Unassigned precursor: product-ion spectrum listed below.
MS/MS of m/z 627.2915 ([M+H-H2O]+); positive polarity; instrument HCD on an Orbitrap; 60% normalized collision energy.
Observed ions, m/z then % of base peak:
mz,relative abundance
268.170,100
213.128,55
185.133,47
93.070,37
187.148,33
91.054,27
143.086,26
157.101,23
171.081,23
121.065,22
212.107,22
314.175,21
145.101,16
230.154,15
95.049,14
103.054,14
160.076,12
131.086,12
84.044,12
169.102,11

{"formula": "C33H44N2O11", "rdbe": "13", "class": "Carboxylic acids and derivatives / Pentacarboxylic acids and derivatives", "groups": "carboxylic acid; ester; lactam; secondary amine", "smiles": "CC=CC=CC=CC(=O)OC1C(NC(CCC(=O)O)C(=O)O)C2=C(C(=O)N(C(CCC(=O)O)C(=O)O)C2)C2(C)CCCC(C)(C)C12"}
